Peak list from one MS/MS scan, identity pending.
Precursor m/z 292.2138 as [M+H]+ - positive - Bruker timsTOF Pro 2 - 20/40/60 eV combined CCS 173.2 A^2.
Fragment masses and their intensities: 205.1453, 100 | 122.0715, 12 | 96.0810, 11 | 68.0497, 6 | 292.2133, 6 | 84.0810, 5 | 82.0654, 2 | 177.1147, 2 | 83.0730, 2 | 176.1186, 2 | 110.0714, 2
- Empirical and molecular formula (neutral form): C15H25N5O
- Molecular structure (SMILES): N(CC)C(=O)CC1CCCCN1Cc1nc(C2CC2)n[nH]1
